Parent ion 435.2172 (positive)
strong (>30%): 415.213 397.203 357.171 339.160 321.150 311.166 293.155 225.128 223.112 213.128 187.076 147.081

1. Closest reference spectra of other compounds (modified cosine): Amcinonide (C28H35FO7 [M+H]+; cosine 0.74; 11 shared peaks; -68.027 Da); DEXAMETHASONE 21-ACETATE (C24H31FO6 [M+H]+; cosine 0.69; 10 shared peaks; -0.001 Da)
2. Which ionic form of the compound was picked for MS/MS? [M+H]+
3. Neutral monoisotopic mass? 434.2105
4. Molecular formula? C24H31FO6
5. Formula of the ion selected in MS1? C24H32FO6+
6. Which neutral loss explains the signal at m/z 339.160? C6H8O
7. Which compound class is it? Lipids and lipid-like molecules > Steroids and steroid derivatives > Hydroxysteroids
8. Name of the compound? Triamcinolone acetonide
9. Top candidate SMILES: CC1(C)OC2CC3C4CCC5=CC(=O)C=CC5(C)C4(F)C(O)CC3(C)C2(C(=O)CO)O1
10. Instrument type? Orbitrap ID-X
11. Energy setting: 15% (normalized)
